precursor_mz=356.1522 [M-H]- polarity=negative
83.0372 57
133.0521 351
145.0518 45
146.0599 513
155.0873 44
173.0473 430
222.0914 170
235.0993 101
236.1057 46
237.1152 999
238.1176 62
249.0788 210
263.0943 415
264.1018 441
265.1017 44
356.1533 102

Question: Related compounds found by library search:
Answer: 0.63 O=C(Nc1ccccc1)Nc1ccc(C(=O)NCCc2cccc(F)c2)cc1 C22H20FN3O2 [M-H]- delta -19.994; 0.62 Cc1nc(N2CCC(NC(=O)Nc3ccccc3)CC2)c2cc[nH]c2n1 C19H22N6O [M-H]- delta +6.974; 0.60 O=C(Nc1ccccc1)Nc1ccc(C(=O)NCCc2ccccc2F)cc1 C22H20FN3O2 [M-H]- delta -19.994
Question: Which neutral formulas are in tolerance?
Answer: C14H25F2NO7 (-1.2 ppm), C21H19N5O (+1.4 ppm), C13H23N7O3S (+3.3 ppm), C17H25ClFN3O2 (-6.9 ppm), C21H24FNOS (+9.0 ppm); 53 CHNOPSFCl formulas within 10 ppm
Question: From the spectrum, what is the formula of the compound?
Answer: C21H19N5O
Question: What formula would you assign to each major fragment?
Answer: 264.1018 C15H12N4O-, 237.1152 C14H13N4-, 146.0599 C9H8NO-
Question: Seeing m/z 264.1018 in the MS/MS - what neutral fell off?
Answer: C6H6N
Question: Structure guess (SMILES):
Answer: CC1=C(C(=O)Nc2ccccc2)C(C=Cc2ccccc2)n2ncnc2N1
Question: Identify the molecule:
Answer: 5-methyl-N-phenyl-7-(2-phenylethenyl)-4H,7H-[1,2,4]triazolo[1,5-a]pyrimidine-6-carboxamide
Question: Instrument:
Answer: Bruker timsTOF Pro 2
Question: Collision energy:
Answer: 40 eV
Question: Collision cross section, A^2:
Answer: 192.8
